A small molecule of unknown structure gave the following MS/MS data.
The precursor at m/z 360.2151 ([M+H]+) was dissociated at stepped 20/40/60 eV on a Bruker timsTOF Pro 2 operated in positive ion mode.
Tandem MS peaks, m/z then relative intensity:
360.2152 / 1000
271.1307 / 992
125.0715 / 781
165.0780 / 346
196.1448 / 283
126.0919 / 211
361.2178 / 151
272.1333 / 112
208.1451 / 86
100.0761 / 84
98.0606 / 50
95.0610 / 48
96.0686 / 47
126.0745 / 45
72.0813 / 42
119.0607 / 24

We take [M+H]+, so the intact neutral weighs 360.2151 - 1.0073 = 359.2078 Da.
My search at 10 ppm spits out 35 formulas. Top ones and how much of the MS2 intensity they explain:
C14H26FN7O3 -0.8 ppm, 61%
C15H30N5O3P -2.2 ppm, 61%
C17H25N7O2 +2.4 ppm, 91%
C17H33N3OS2 +3.7 ppm, 79%
With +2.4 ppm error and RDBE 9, C17H25N7O2 fits the fragments better than the alternatives.
Explaining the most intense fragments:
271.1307 C13H15N6O+, loss of C4H11NO
208.1451 C11H18N3O+, loss of C6H8N4O
196.1448 C10H18N3O+, loss of C7H8N4O
165.0780 C7H9N4O+, loss of C10H17N3O
126.0919 C7H12NO+, loss of C10H14N6O
125.0715 C6H9N2O+, loss of C11H17N5O
100.0761 C5H10NO+, loss of C12H16N6O; methylene-morpholinium
Fragment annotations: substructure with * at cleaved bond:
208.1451 *CC1OCCN(CC)C1c1ccnn1C
196.1448 *C1OCCN(CC)C1c1ccnn1C
165.0780 *CNc1ccc(C(=O)NC)nn1
126.0919 *CC1OCCN(CC)C1*
Candidate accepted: CCN1CCOC(CNc2ccc(C(=O)NC)nn2)C1c1ccnn1C, C17H25N7O2.
